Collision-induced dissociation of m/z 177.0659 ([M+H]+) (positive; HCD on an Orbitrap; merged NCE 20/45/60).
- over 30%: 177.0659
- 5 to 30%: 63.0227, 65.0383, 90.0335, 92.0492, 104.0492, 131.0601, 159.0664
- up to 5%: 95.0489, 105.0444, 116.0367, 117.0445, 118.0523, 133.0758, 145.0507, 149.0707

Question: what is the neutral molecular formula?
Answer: C9H8N2O2
Question: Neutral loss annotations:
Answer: CH2O2 (formic acid (or H2O + CO)) to 131.0601
Question: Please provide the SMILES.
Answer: Cn1cnc2cccc(C(=O)O)c21
